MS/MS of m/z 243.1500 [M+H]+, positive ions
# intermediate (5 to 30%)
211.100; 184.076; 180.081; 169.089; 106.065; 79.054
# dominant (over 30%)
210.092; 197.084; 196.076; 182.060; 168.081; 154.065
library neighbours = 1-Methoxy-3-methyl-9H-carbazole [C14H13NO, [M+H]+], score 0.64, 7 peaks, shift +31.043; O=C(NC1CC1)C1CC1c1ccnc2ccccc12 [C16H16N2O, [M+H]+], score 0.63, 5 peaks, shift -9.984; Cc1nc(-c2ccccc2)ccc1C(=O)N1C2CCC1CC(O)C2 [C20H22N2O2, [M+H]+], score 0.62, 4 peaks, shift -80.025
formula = C15H18N2O
precursor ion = C15H19N2O+
rdbe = 8
class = Quinolones and derivatives
np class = Alkaloids > Pseudoalkaloids > Terpenoid alkaloids
smiles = c1(=O)ccc2c([nH]1)CC1C=C(C)CC2(N)C1=CC
name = Huperzine A
main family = Lycopodiaceae
instrument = Orbitrap ID-X
collision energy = NCE 60
